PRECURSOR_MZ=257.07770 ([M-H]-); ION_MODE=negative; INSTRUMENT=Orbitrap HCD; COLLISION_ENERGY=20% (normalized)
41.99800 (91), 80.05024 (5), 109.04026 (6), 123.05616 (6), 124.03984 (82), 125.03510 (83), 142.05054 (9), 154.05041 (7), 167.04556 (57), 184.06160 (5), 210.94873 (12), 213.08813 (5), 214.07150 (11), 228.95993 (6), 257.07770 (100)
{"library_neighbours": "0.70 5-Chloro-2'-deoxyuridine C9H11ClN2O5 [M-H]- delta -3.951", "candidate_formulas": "C8H16F2N2O3S (0.0 ppm), C10H14N2O6 (-0.8 ppm), C10H20ClFO2S (-2.6 ppm), C11H18N2OS2 (-4.2 ppm); 14 CHNOPSFCl formulas within 5 ppm", "formula": "C10H14N2O6", "class": "Nucleosides, nucleotides, and analogues / Pyrimidine nucleosides", "np_class": "Carbohydrates > Nucleosides", "smiles": "Cc1cn(C2OC(CO)C(O)C2O)c(=O)[nH]c1=O", "name": "5-Methyluridine"}
